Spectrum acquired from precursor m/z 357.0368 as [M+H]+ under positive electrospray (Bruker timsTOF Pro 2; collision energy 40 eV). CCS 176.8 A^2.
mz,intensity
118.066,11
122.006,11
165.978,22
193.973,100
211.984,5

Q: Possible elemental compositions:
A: C17H12N2O3S2 (+1.7 ppm), C9H14ClF4N2O4P (-5.8 ppm), C10H12F3N4O3PS (-6.9 ppm); 164 CHNOPSFCl formulas within 10 ppm
Q: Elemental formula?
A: C17H12N2O3S2
Q: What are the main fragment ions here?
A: 193.973 C8H4NOS2+, 165.978 C7H4NS2+, 118.066 C8H8N+
Q: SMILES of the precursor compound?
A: O=C(O)C1CN(C(=O)c2csc(-c3ccsc3)n2)c2ccccc21
